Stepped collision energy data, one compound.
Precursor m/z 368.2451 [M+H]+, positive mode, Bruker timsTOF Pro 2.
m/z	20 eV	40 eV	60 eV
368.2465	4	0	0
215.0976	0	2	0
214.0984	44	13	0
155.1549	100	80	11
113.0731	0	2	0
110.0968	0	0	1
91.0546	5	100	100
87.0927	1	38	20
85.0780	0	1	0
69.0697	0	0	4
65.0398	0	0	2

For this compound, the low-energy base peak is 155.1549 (C9H19N2+) and the high-energy base peak is 91.0546 (C7H7+).
{"fragments": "214.0984 C12H12N3O+, 155.1549 C9H19N2+, 91.0546 C7H7+, 87.0927 C4H11N2+", "formula": "C21H29N5O", "smiles": "Cc1cc(NC(=O)N2CCN(C3CCCC3)CC2)n(Cc2ccccc2)n1", "name": "N-(1-benzyl-3-methyl-1H-pyrazol-5-yl)-4-cyclopentylpiperazine-1-carboxamide"}
